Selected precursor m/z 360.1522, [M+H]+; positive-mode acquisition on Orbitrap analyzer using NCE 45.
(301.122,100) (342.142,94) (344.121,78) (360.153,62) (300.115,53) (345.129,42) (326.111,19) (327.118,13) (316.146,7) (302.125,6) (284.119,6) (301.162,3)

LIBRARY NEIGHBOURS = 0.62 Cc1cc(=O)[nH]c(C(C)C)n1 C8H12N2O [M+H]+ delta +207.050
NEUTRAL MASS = 359.1441
FORMULA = C20H18BN3O3
SMILES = C1CCc2c(-c3cccc(B(O)O)c3OC)nc3ccc4[nH]ncc4c3c21
